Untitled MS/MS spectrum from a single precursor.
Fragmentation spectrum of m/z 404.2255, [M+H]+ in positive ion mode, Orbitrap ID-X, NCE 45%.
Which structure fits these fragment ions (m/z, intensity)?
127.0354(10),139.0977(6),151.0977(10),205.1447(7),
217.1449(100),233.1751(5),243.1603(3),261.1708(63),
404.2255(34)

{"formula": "C21H27F2N5O", "smiles": "C1C(CCC(=O)NCc2cc(F)cc(F)c2)CCCN1c1cc(NCC)ncn1"}
